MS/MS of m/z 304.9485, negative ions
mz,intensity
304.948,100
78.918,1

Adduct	[M-H]-
Neutral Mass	305.9559
Formula	C13H8BrClN2
Precursor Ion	C13H7BrClN2-
Smiles	c1ccc(-c2nc3ccc(Cl)cc3[nH]2)cc1Br
Instrument	Orbitrap ID-X
Collision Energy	20% (normalized)
